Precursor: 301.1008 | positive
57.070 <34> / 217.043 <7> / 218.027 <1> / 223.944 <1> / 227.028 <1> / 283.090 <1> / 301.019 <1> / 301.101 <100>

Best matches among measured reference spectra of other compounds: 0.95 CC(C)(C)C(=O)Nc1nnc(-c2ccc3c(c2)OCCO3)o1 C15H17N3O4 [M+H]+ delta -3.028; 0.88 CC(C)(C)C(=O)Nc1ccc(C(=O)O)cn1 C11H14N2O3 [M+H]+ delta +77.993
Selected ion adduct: [M+H]+
Candidate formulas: C16H16N2O2S (+0.9 ppm), C11H19F3N2S2 (-2.2 ppm), C10H22Cl2N4S (-2.3 ppm), C8H20N4O4S2 (+3.1 ppm), C13H14F2N2O4 (+4.5 ppm); 22 CHNOPSFCl formulas within 5 ppm
Give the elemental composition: C16H16N2O2S
Fragment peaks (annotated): 217.043 C11H9N2OS+, 57.070 C4H9+
Inferred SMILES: CC(C)(C)C(=O)Nc1nc(-c2cc3ccccc3o2)cs1
Instrument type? Orbitrap ID-X
Which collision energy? NCE 20
